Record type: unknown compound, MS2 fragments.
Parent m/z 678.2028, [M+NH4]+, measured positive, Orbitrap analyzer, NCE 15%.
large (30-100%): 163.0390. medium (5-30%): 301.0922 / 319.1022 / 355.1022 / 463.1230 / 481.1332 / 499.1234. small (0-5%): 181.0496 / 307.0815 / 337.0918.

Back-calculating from [M+NH4]+, 678.2028 - 18.0338 yields a neutral mass of 660.1690 Da.
630 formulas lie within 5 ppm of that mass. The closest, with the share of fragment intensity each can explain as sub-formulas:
C33H29FN4O8S -0.1 ppm, 100%
C31H32O16 -0.1 ppm, 100%
C37H29F4O5P +0.2 ppm, 100%
C25H25FN10O11 +0.2 ppm, 100%
Tie-break: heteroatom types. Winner C31H32O16 (-0.1 ppm, RDBE 16); runner-up C37H29F4O5P needs more element kinds.
Product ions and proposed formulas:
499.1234 C25H23O11+, loss of C6H13NO5
481.1332 C22H25O12+, loss of C9H11NO4
463.1230 C22H23O11+, loss of C9H13NO5
355.1022 C16H19O9+, loss of C15H17NO7
337.0918 C16H17O8+, loss of C15H19NO8
319.1022 C13H19O9+, loss of C18H17NO7
307.0815 C15H15O7+, loss of C16H21NO9
301.0922 C13H17O8+, loss of C18H19NO8
163.0390 C9H7O3+, loss of C22H29NO13; caffeoyl acylium
Fragmentation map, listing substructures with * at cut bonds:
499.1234 *C1C(OC(=O)C=Cc2ccc(O)c(O)c2)CC(O)(C(=O)O)CC1OC(=O)C=Cc1ccc(O)c(O)c1
301.0922 *C1CC(O)(C(=O)O)CC(*)C1OC(=O)CC(C)(O)CC(=O)O
Molecule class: Pentacarboxylic acids and derivatives
The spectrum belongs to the C31H32O16 compound CC(O)(CC(=O)O)CC(=O)OC1C(OC(=O)C=Cc2ccc(O)c(O)c2)CC(O)(C(=O)O)CC1OC(=O)C=Cc1ccc(O)c(O)c1.
